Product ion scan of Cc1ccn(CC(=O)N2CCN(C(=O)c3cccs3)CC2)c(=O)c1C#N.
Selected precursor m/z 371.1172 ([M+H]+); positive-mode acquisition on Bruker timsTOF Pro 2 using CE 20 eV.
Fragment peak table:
mz 110.990 | relInt 40 | ion C5H3OS+; mz 147.056 | relInt 78 | ion C8H7N2O+; mz 175.051 | relInt 1000 | ion C9H7N2O2+; mz 197.075 | relInt 114 | ion C9H13N2OS+; mz 371.118 | relInt 56 | ion C18H19N4O3S+
